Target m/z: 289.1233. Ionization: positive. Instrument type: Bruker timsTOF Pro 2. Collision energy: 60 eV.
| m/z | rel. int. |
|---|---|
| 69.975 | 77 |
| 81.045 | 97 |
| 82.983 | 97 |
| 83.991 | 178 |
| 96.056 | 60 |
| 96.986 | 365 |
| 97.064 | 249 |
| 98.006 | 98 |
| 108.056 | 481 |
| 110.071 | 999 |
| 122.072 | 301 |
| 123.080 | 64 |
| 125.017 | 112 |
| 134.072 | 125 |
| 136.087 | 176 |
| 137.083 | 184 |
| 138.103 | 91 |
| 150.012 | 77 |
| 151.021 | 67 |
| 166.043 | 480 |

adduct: [M+H]+
formula: C13H16N6S
smiles: Cc1nsc(N2CCCC(c3nncn3C)C2)c1C#N
